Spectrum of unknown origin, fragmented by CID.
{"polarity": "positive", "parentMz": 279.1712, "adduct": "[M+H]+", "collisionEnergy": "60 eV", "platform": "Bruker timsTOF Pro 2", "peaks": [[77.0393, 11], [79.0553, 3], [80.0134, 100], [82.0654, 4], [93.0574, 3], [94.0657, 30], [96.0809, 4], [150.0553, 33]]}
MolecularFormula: C15H22N2O3. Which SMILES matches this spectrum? CC1(C)CN(C(=O)c2onc3c2CCCC3)CCC1O.
